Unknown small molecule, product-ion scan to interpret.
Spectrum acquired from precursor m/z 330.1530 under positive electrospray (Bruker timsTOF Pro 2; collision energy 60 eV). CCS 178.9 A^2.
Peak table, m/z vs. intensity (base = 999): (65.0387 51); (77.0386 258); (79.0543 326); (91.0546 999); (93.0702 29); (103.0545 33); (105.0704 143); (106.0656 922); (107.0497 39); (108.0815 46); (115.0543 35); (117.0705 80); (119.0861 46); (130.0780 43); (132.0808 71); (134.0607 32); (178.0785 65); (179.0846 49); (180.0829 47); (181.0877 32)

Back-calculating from [M+H]+, 330.1530 - 1.0073 yields a neutral mass of 329.1457 Da.
formula_candidates=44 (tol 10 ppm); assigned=C19H23NO2S; error=+2.4 ppm; rdbe=9
Formulas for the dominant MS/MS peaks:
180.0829 C10H14NS+, loss of C9H10O2
134.0607 C8H8NO+, loss of C11H16OS
132.0808 C9H10N+, loss of C10H14O2S
108.0815 C7H10N+, loss of C12H14O2S
106.0656 C7H8N+, loss of C12H16O2S
91.0546 C7H7+, loss of C12H17NO2S; benzyl/tropylium
79.0543 C6H7+, loss of C13H17NO2S
77.0386 C6H5+, loss of C13H19NO2S; phenyl
65.0387 C5H5+, loss of C14H19NO2S
Substructure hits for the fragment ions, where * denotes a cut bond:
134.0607 *Cc1cccc(NC(*)=O)c1
108.0815 *Cc1cccc(N*)c1
106.0656 *Cc1cccc(N*)c1
91.0546 *Cc1ccccc1
Conclusion: 2-methyl-N-[3-(phenylmethanesulfinylmethyl)phenyl]butanamide, C19H23NO2S, CCC(C)C(=O)Nc1cccc(CS(=O)Cc2ccccc2)c1.
